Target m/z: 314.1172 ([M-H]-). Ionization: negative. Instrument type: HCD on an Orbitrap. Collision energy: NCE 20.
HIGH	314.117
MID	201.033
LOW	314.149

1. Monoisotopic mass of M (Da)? 315.1253
2. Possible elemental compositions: C13H21N3O4S (-2.5 ppm), C11H15F2N7O2 (-3.3 ppm), C13H27ClFNS2 (-4.0 ppm), C13H18F5NO2 (-4.1 ppm); 23 CHNOPSFCl formulas within 5 ppm
3. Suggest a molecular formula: C13H21N3O4S
4. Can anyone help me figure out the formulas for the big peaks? 201.033 C7H9N2O3S-
5. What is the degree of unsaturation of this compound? 5
6. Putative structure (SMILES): Cc1noc(C)c1S(=O)(=O)NC1CN(C2CCOCC2)C1
7. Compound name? 3,5-Dimethyl-N-[1-(oxan-4-yl)azetidin-3-yl]-1,2-oxazole-4-sulfonamide
